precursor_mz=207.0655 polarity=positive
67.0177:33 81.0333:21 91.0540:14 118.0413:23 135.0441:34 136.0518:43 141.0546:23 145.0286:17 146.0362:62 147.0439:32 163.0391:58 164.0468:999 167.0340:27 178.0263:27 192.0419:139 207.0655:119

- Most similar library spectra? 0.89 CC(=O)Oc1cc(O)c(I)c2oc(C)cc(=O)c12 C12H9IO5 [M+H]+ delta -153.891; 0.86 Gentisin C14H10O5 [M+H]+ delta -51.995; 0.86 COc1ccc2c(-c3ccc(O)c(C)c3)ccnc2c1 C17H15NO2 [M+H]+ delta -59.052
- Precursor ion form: [M+H]+
- Which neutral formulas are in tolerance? C11H10O4 (+1.5 ppm), C9H12F2OS (+2.6 ppm), C8H11FO5 (-4.0 ppm), C12H6N4 (-5.0 ppm)
- Based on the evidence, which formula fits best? C11H10O4
- Annotated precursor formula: C11H11O4+
- Substance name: Eugenin
- Proposed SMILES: COc1cc(O)c2c(=O)cc(C)oc2c1
- Isolated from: Syzygium aromaticum, Harrisonia perforata, among others
- Instrument: Orbitrap ID-X
- Collision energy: 60% (normalized)
